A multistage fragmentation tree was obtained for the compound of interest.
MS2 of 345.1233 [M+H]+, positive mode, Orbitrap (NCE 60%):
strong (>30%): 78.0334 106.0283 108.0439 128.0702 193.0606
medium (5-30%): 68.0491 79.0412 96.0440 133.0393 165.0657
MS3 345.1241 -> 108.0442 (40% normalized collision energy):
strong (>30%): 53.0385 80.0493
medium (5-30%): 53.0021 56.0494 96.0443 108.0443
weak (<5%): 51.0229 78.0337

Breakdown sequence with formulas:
C18H18FN2O4+ -(C12H12FNO3)-> C6H6NO+
FORMULA	C18H17FN2O4
SMILES	COC(=O)C1CC(Oc2ccccc2F)CN1C(=O)c1cccnc1
